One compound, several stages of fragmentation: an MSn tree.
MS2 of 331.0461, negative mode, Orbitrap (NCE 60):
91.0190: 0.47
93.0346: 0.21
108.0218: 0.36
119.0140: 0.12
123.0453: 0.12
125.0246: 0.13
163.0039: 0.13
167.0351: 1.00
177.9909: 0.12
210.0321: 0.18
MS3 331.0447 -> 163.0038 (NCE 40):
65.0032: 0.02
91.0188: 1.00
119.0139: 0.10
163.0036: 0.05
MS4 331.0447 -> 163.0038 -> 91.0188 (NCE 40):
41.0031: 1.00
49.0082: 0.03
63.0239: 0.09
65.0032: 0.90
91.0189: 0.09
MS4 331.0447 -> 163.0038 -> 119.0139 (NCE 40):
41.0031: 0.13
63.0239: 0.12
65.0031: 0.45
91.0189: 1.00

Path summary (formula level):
C16H11O8- -(C8H8O4)-> C8H3O4- -(C2O3)-> C6H3O-
C16H11O8- -(C8H8O4)-> C8H3O4- -(CO2)-> C7H3O2-
{"adduct": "[M-H]-", "formula": "C16H12O8", "smiles": "COC(=O)c1cc(O)c(C(=O)c2c(O)cccc2C(=O)O)c(O)c1", "name": "2-(2,6-dihydroxy-4-methoxycarbonylbenzoyl)-3-hydroxybenzoic acid"}
